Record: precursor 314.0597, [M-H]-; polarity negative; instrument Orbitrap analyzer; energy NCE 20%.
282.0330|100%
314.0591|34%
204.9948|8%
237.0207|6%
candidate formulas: C13H15FNO5P (-0.7 ppm), C13H15F2N3S2 (-1.8 ppm), C15H13N3O3S (-2.5 ppm), C10H16F2NO6P (-4.3 ppm); 31 CHNOPSFCl formulas within 5 ppm
formula: C15H13N3O3S
groups: methoxy, carbamate, benzene ring, imidazole
smiles: n1c(NC(=O)OC)[nH]c2cc([S+]([O-])c3ccccc3)ccc12
